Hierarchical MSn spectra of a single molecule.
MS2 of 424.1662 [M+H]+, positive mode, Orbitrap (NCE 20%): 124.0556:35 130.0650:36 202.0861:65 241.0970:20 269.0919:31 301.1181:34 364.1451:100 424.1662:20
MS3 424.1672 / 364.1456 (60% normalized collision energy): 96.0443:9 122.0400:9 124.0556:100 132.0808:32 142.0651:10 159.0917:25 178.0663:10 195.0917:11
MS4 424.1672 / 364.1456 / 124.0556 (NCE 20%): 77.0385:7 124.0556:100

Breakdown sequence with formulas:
C23H23FN3O4+, minus C2H4O2 gives C21H19FN3O2+, minus C14H12N2O2 gives C7H7FN+
{"formula": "C23H22FN3O4", "class": "Peptidomimetics / Hybrid peptides", "name": "EiM08-09419", "smiles": "COC(=O)C(Cc1c[nH]c2ccccc12)NC(=O)C1CC(=O)N(c2ccccc2F)C1"}
